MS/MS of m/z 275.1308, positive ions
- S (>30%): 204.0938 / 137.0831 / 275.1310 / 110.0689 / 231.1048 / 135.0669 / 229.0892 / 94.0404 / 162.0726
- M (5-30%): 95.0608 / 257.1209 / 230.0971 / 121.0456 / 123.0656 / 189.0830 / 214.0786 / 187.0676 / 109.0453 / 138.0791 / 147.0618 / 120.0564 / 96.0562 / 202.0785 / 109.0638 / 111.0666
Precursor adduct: [M+H]+. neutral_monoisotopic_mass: 274.1230. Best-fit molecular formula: C14H15FN4O. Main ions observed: 231.1048 C12H12FN4+; 229.0892 C12H10FN4+; 204.0938 C11H11FN3+; 135.0669 C6H7N4+; 94.0404 C4H4N3+. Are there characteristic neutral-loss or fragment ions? 109.0453 = fluorobenzyl. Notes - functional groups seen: benzene ring, morpholine, pyrimidine, aryl fluoride. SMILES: Nc1nccc(N2CCOC(c3ccc(F)cc3)C2)n1. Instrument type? Bruker timsTOF Pro 2. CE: 40 eV.
